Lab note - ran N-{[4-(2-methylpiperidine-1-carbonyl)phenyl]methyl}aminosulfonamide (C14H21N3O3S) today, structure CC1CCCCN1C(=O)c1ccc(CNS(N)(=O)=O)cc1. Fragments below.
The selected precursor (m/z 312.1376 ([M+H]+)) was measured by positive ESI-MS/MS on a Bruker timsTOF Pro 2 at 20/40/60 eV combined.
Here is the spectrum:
77.0388;94[C6H5+] 89.0387;39[C7H5+] 91.0543;133[C7H7+] 98.0967;49[C6H12N+] 104.0498;210[C7H6N+] 132.0450;426[C8H6NO+] 134.0604;94[C8H8NO+] 196.0072;186[C8H6NO3S+]
213.0335;256[C8H9N2O3S+] 233.1648;44[C14H21N2O+] 295.1110;80[C14H19N2O3S+] 312.1381;1000[C14H22N3O3S+]
